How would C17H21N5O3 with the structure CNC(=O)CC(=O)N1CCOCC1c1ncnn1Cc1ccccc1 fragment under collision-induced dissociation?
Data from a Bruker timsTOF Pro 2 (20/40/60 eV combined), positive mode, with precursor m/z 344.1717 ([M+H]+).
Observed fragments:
86.061 16 C4H8NO+
91.055 100 C7H7+
100.040 5 C4H6NO2+
160.087 56 C9H10N3+
202.098 3 C11H12N3O+
245.140 84 C13H17N4O+
313.130 15 C16H17N4O3+
344.172 19 C17H22N5O3+
